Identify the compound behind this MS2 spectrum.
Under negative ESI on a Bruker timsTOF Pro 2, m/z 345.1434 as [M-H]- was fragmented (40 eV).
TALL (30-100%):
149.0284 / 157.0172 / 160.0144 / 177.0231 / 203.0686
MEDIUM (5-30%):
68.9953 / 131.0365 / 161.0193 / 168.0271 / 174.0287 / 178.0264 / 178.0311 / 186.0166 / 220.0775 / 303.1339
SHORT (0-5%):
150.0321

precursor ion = C16H20F3N2O3-
fragments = 303.1339 C14H18F3N2O2-, 220.0775 C12H11FNO2-, 203.0686 C10H10F3O-, 168.0271 C8H4F2NO-, 160.0144 C7H3F3O-
formula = C16H21F3N2O3
rdbe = 6
smiles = CC(=O)NC(C)C(=O)NCc1ccc(OC(C)C)cc1C(F)(F)F
